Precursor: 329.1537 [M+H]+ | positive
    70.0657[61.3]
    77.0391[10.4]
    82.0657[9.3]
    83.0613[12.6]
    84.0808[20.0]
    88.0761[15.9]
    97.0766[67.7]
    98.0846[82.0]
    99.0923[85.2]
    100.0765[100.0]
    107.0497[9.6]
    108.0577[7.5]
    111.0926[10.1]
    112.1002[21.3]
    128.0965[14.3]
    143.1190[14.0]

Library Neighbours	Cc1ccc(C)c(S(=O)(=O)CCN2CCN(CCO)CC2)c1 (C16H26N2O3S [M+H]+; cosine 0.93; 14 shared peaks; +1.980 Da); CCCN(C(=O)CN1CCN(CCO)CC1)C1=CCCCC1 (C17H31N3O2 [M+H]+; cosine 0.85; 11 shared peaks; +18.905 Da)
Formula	C15H24N2O4S
Fragments	100.0765 C5H10NO+; 99.0923 C5H11N2+; 98.0846 C5H10N2+
Diagnostic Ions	77.0391 = phenyl
Smiles	COc1cccc(S(=O)(=O)CCN2CCN(CCO)CC2)c1
Name	2-{4-[2-(3-methoxybenzenesulfonyl)ethyl]piperazin-1-yl}ethan-1-ol
Instrument	Bruker timsTOF Pro 2
Collision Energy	60 eV
Ccs	176.0
